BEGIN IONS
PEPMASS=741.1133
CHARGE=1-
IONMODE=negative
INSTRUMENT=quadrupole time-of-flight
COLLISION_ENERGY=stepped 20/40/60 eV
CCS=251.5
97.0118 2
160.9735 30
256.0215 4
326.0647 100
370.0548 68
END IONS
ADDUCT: [2M-H]-
NEUTRAL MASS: 371.0610
FORMULA: C14H17N3O5S2
RDBE: 8
SMILES: c1(NS(=O)(=O)c2cc(C(=O)O)sc2C)cnn(C2CCOC2)c1C
NAME: 5-methyl-4-{[5-methyl-1-(oxolan-3-yl)-1H-pyrazol-4-yl]sulfamoyl}thiophene-2-carboxylic acid
